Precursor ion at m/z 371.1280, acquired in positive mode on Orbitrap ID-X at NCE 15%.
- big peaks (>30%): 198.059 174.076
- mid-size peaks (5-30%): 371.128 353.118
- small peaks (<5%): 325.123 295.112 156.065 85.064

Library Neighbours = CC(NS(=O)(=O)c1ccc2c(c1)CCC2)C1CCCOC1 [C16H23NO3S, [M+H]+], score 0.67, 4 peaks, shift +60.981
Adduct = [M+H]+
Formula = C16H22N2O6S
Precursor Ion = C16H23N2O6S+
Fragments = 353.118 C16H21N2O5S+; 198.059 C9H12NO2S+; 174.076 C7H12NO4+
Name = 4-{[1-(3-methanesulfonamidophenyl)ethyl]carbamoyl}oxane-4-carboxylic acid
Smiles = CC(NC(=O)C1(C(=O)O)CCOCC1)c1cccc(NS(C)(=O)=O)c1
